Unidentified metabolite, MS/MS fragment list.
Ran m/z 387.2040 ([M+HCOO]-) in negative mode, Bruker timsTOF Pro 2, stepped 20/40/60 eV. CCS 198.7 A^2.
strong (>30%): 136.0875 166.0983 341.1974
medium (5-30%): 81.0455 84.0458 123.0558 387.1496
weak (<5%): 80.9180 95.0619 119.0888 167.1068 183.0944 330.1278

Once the [M+HCOO]- adduct is accounted for, M = 387.2040 - 44.9982 = 342.2058 Da.
Got 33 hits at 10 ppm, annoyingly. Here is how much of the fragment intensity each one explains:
C19H26N4O2 +0.6 ppm, 98%
C16H27FN4O3 -2.7 ppm, 99%
C17H25F3N4 +7.8 ppm, 99%
C15H22N10 +8.5 ppm, 99%
C14H24F2N8 -9.9 ppm, 99%
The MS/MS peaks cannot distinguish C19H26N4O2 from C15H22N10. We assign C19H26N4O2 (+0.6 ppm error, RDBE 9).
What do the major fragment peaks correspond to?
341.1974 C19H25N4O2-, loss of formic acid from the adduct (CH2O2)
166.0983 C8H12N3O-, loss of C12H15NO3
136.0875 C7H10N3-, loss of C13H17NO4
84.0458 C4H6NO-, loss of C16H21N3O3
81.0455 C4H5N2-, loss of C16H22N2O4
For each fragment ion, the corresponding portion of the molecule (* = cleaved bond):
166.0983 *N1CCOC(c2ccnn2C)C1
84.0458 *C1CN(*)CCO1
81.0455 *c1ccnn1C
The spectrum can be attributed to 2-(1-methyl-1H-pyrazol-5-yl)-N-[(2,4,6-trimethylphenyl)methyl]morpholine-4-carboxamide, C19H26N4O2, Cc1cc(C)c(CNC(=O)N2CCOC(c3ccnn3C)C2)c(C)c1.
